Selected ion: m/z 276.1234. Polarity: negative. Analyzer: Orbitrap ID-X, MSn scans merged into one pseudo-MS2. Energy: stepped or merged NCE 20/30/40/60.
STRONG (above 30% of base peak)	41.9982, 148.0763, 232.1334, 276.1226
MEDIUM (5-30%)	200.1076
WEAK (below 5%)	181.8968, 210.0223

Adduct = [M-H]-
Formula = C15H19NO4
Diagnostic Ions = 41.9982 = cyanate
Smiles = CCc1ccccc1C(=O)N1CCC(OC)(C(=O)O)C1
Name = 1-(2-ethylbenzoyl)-3-methoxypyrrolidine-3-carboxylic acid
